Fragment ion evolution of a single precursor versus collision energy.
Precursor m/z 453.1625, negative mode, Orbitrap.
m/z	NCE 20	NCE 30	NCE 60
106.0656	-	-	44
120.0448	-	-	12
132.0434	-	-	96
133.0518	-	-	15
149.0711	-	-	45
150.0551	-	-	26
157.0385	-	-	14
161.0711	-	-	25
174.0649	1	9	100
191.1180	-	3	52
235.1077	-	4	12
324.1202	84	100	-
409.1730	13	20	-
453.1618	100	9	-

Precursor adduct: [M-H]-. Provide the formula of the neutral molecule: C20H22N8O5. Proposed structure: CN(Cc1cnc2nc(N)nc(N)c2n1)c1ccc(C(=O)NC(CCC(=O)O)C(=O)O)cc1. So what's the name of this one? methotrexate.
